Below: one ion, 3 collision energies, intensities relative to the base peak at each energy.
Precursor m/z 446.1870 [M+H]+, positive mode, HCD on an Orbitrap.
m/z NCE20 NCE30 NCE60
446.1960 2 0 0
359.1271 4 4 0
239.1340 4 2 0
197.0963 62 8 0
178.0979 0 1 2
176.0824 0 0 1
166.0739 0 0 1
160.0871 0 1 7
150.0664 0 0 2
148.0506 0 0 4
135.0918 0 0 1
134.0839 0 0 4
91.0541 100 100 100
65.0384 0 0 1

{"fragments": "197.0963 C14H13O+, 91.0541 C7H7+", "formula": "C26H24FN3O3", "smiles": "O=C(O)c1cnc(CN(Cc2ccc(F)cc2)Cc2ccc(OCc3ccccc3)cc2)[nH]1"}
